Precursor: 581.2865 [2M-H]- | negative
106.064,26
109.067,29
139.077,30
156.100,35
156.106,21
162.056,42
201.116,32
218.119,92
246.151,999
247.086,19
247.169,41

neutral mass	291.1471
formula	C16H21NO4
precursor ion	C32H41N2O8-
fragments	246.151 C15H20NO2-; 139.077 C8H11O2-
rdbe	7
smiles	Cc1ccc(NC(=O)C2OCCC2C(C)C)cc1C(=O)O
instrument	Bruker timsTOF Pro 2
collision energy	60 eV
ccs	233.9
